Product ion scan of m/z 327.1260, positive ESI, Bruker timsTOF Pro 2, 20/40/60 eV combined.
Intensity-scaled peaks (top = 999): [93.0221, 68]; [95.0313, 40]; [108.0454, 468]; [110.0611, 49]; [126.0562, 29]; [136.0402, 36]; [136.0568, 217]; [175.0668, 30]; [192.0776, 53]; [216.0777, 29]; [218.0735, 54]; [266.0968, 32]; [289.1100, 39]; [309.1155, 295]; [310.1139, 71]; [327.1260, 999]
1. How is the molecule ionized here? [M+H]+
2. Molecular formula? C17H15FN4O2
3. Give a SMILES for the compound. COc1ccnc(C(=O)Nc2cnn(-c3ccccc3F)c2C)c1
